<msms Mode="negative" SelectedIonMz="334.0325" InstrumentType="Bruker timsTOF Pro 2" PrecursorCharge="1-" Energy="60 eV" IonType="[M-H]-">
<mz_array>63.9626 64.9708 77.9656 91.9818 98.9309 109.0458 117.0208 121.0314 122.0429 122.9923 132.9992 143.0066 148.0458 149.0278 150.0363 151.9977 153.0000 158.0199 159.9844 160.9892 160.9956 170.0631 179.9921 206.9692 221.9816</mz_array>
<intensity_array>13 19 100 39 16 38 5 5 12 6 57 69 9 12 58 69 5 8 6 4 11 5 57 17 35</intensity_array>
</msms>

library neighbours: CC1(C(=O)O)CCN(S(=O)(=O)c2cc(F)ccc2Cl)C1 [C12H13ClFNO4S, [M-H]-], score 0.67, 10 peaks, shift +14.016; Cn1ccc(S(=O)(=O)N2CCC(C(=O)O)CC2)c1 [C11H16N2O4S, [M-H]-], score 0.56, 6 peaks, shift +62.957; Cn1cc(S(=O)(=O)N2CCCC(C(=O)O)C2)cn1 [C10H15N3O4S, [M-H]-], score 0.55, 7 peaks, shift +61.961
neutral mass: 335.0394
candidate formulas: C13H15ClFNO4S (+1.0 ppm), C15H6FN7S (+2.5 ppm), C16H14ClNO3S (+4.4 ppm), C19H10FNO2S (-5.5 ppm), C11H14ClF4NO2S (+8.3 ppm); 97 CHNOPSFCl formulas within 10 ppm
formula: C13H15ClFNO4S
precursor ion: C13H14ClFNO4S-
fragments: 221.9816 C7H6ClFNO2S-; 179.9921 C8H3FNOS-; 151.9977 C7H3FNS-; 143.0066 C7H5ClF-; 109.0458 C7H6F-; 91.9818 CH2NO2S-; 77.9656 NO2S-; 64.9708 HO2S-
smiles: Cc1cc(S(=O)(=O)N2CC(C)C(C(=O)O)C2)c(Cl)cc1F
